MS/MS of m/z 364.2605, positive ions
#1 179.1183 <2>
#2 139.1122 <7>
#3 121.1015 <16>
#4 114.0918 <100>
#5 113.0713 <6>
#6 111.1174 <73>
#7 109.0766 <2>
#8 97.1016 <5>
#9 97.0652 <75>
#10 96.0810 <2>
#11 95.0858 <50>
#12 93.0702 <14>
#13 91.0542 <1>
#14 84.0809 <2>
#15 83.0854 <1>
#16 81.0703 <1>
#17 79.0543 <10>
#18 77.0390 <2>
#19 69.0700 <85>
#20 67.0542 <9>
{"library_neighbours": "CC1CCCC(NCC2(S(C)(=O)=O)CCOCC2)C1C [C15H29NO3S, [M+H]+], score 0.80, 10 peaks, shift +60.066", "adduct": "[M+H]+", "neutral_mass": "363.2522", "formula": "C20H33N3O3", "precursor_ion": "C20H34N3O3+", "fragments": "121.1015 C9H13+, 114.0918 C6H12NO+, 111.1174 C8H15+, 97.0652 C6H9O+, 95.0858 C7H11+, 93.0702 C7H9+, 79.0543 C6H7+, 69.0700 C5H9+", "smiles": "CC1CCCC(CC(=O)NC(c2nc(C(C)C)no2)C2CCOCC2)C1", "instrument": "Bruker timsTOF Pro 2", "collision_energy": "40 eV", "ccs": "193.6"}
